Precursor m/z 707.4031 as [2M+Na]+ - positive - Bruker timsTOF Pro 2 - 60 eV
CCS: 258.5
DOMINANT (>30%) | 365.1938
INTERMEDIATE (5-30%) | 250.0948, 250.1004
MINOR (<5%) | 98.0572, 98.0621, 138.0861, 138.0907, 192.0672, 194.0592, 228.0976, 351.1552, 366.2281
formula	C19H26N4O2
precursor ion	C38H52N8NaO4+
smiles	Cc1cc(C)n(-c2ccccc2CNC(=O)N2CCCC(CO)C2)n1
